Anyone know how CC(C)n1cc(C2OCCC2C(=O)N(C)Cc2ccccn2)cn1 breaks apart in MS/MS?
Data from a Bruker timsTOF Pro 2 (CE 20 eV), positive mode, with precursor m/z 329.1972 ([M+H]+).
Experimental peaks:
peak_mz = { 97.0285, 123.0920, 149.0716, 165.0661, 191.1178, 207.1133, 219.1133, 329.1954 };
h = { 4, 100, 6, 3, 7, 45, 21, 3 };
ion = ["C5H5O2+", "C7H11N2+", "C8H9N2O+", "C8H9N2O2+", "C11H15N2O+", "C11H15N2O2+", "C12H15N2O2+", "C18H25N4O2+"]
